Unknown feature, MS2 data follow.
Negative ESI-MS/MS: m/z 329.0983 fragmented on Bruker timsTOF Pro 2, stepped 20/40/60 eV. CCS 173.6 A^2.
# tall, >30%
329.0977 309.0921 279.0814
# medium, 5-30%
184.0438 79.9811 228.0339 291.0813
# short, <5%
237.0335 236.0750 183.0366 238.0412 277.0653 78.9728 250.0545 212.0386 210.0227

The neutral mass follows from [M-H]- as 329.0983 + 1.0073 = 330.1056 Da.
Exam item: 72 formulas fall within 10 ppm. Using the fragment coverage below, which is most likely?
C13H17F2N4O2P -0.4 ppm, 93%
C14H19FN2O4S +1.9 ppm, 99%
C9H20ClFN6O2S +4.5 ppm, 91%
C15H12F2N6O +4.6 ppm, 89%
C8H20FN6O3PS +5.0 ppm, 92%
Formula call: C14H19FN2O4S | +1.9 ppm | RDBE 6
Reading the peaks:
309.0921 C14H17N2O4S-, loss of hydrogen fluoride (FH)
291.0813 C14H15N2O3S-, loss of FH3O
279.0814 C13H15N2O3S-, loss of CH3FO
237.0335 C10H9N2O3S-, loss of C4H9FO
184.0438 C8H10NO2S-, loss of C6H8FNO2
79.9811 H2NO2S-, loss of C14H16FNO2
Matched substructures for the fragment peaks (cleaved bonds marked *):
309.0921 *C1CC(CO)N(C(=O)c2cc(S(N)(=O)=O)cc(C)c2C)C1
291.0813 *CC1CC(*)CN1C(=O)c1cc(S(N)(=O)=O)cc(C)c1C
279.0814 *C1CC(*)N(C(=O)c2cc(S(N)(=O)=O)cc(C)c2C)C1
237.0335 *CN(*)C(=O)c1cc(S(N)(=O)=O)cc(C)c1C
Annotated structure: 3-[(2S,4S)-4-fluoro-2-(hydroxymethyl)pyrrolidine-1-carbonyl]-4,5-dimethylbenzene-1-sulfonamide (C14H19FN2O4S), Cc1cc(S(N)(=O)=O)cc(C(=O)N2CC(F)CC2CO)c1C
